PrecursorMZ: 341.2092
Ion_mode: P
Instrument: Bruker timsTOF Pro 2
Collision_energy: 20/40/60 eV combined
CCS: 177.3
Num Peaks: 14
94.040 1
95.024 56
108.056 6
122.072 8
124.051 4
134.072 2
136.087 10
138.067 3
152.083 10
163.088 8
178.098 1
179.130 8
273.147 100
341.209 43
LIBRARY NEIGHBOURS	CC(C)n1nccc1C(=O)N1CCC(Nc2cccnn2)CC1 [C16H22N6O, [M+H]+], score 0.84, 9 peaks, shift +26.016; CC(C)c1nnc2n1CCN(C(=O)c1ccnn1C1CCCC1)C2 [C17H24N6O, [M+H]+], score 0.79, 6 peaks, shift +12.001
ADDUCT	[M+H]+
NEUTRAL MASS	340.2012
CANDIDATE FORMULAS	C18H24N6O (+2.2 ppm), C14H32N2O5S (-3.7 ppm), C17H34ClFOS (+4.8 ppm), C13H30FN4O3P (-6.0 ppm), C13H24F4N6 (+6.1 ppm); 33 CHNOPSFCl formulas within 10 ppm
FORMULA	C18H24N6O
FRAGMENTS	273.147 C13H17N6O+, 179.130 C9H15N4+, 163.088 C9H11N2O+, 152.083 C7H10N3O+, 136.087 C7H10N3+, 122.072 C6H8N3+, 108.056 C5H6N3+, 95.024 C4H3N2O+
SMILES	C(=O)(c1ccnn1C1CCCC1)N1CCCN(c2ncccn2)CC1
NAME	1-(1-cyclopentyl-1H-pyrazole-5-carbonyl)-4-(pyrimidin-2-yl)-1,4-diazepane
